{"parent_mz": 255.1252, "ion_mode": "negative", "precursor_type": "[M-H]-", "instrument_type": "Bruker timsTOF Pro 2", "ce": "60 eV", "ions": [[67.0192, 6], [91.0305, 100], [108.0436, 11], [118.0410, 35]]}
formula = C14H16N4O
fragments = 118.0410 C6H4N3-; 108.0436 C6H6NO-; 91.0305 C5H3N2-; 67.0192 C4H3O-
groups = nitrile, pyridine
smiles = Cc1noc(C)c1C(C)CNc1cc(C#N)ccn1
